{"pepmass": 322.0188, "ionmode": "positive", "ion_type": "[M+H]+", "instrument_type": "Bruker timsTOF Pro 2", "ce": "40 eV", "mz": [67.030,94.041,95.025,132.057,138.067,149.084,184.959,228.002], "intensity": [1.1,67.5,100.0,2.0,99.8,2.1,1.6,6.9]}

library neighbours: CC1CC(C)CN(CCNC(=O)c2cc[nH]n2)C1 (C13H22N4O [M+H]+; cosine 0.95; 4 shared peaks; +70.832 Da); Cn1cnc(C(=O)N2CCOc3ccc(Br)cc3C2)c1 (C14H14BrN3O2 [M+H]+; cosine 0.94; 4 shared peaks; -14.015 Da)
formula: C13H12BrN3O2
fragments: 138.067 C6H8N3O+, 95.025 C4H3N2O+, 94.041 C4H4N3+
smiles: c1cc(Br)cc2c1OCCN(C(=O)c1cnc[nH]1)C2
